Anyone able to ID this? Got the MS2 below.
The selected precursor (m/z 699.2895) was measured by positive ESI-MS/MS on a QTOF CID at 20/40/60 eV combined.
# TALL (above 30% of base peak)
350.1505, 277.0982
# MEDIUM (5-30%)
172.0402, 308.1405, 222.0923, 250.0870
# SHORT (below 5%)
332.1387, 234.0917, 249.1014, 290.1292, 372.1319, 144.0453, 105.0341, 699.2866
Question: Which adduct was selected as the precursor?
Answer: [2M+H]+
Question: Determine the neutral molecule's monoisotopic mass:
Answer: 349.1426
Question: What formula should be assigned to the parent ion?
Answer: C40H39N6O6+
Question: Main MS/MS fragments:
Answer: 350.1505 C20H20N3O3+; 308.1405 C18H18N3O2+; 277.0982 C17H13N2O2+; 172.0402 C10H6NO2+
Question: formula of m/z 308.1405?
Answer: C18H18N3O2+
Question: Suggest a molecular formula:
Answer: C20H19N3O3
Question: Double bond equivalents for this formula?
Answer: 13
Question: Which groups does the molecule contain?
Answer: amide, benzene ring
Question: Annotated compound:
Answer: N-{3-[(N-methylacetamido)methyl]phenyl}-5-phenyl-1,3-oxazole-4-carboxamide
Question: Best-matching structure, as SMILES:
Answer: CC(=O)N(C)Cc1cccc(NC(=O)c2ncoc2-c2ccccc2)c1
